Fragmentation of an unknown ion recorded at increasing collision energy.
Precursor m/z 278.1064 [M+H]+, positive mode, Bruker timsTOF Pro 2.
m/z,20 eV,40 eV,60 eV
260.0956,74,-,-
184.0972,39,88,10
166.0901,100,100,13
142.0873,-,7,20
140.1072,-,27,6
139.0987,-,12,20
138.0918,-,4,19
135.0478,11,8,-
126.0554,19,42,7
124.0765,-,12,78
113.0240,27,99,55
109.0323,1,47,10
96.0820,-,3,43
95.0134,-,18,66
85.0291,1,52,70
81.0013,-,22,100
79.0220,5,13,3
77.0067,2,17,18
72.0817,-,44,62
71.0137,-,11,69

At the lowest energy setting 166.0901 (C6H16NO2S+) is the base peak; at the highest, 81.0013 (CH5O2S+) is.
Fragments	260.0956 C11H18NO4S+; 184.0972 C9H14NO3+; 166.0901 C6H16NO2S+; 142.0873 C7H12NO2+; 140.1072 C8H14NO+; 139.0987 C8H13NO+; 138.0918 C8H12NO+; 135.0478 C5H11O2S+
Formula	C11H19NO5S
Smiles	CCS(=O)(=O)CC(C)N(C)C(=O)C1CC1C(=O)O
